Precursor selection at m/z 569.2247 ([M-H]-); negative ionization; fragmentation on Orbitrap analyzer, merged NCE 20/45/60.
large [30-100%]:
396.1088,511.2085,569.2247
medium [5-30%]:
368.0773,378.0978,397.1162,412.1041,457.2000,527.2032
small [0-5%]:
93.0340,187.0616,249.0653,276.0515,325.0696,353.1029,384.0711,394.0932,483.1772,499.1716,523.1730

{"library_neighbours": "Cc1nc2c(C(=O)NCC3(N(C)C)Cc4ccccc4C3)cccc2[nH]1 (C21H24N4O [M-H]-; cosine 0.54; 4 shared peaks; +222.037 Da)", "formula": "C29H30N8O5", "smiles": "CCn1c(-c2nonc2N)nc2cnc(Oc3cccc(NC(=O)c4ccc(OCCN5CCOCC5)cc4)c3)cc21"}
